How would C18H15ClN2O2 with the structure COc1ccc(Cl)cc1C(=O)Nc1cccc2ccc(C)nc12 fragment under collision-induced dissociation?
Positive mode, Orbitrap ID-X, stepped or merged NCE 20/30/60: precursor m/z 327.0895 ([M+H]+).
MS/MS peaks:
strong (>30%): 169.005 [C8H6ClO2+] 327.089 [C18H16ClN2O2+]
medium (5-30%): 125.986 [C6H3ClO+] 129.010 [C6H6ClO+] 139.006 309.079 [C18H14ClN2O+]
weak (<5%): 95.049 113.015 [C6H6Cl+] 141.010 [C7H6ClO+] 169.076 [C11H9N2+]
